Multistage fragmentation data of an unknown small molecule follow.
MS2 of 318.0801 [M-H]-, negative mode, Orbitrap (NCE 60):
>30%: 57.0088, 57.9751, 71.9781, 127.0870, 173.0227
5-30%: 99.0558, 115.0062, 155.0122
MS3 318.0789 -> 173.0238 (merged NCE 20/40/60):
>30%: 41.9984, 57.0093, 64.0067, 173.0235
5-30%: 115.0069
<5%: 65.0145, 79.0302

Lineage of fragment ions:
C11H17ClN5O2S- -(C6H11NOS)-> C5H6ClN4O-
Question: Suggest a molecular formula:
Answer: C11H18ClN5O2S
Question: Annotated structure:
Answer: CCOCCCNC(=S)NNC(=O)c1nn(C)cc1Cl
